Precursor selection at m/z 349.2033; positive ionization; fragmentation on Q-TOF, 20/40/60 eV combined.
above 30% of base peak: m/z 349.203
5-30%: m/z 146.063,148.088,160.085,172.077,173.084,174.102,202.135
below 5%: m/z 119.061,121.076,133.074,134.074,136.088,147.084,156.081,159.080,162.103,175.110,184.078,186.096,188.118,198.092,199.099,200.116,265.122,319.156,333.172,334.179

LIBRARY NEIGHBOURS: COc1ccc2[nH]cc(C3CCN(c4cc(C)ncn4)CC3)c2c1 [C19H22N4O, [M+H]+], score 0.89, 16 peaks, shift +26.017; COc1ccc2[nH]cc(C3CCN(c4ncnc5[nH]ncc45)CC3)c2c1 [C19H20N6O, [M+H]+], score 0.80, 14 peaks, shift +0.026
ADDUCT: [M+H]+
FORMULA: C21H24N4O
FRAGMENTS: 202.135 C12H16N3+; 174.102 C10H12N3+; 172.077 C11H10NO+; 148.088 C8H10N3+; 119.061 C7H7N2+
GROUPS: methoxy, benzene ring, indole, piperidine, pyrimidine
SMILES: COc1ccc2[nH]cc(C3CCN(c4ccnc(C5CC5)n4)CC3)c2c1
